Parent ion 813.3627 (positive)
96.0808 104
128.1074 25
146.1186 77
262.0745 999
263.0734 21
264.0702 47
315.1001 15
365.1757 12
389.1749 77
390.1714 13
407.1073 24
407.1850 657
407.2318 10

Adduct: [2M+H]+
Formula: C20H27ClN4O3
Fragments: 262.0745 C13H13ClN3O+; 146.1186 C7H16NO2+; 96.0808 C6H10N+
Smiles: COCC1(O)CCN(C(=O)Nc2cnn(-c3ccccc3Cl)c2C(C)C)CC1
Instrument: Bruker timsTOF Pro 2
Collision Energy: 60 eV
Ccs: 288.4
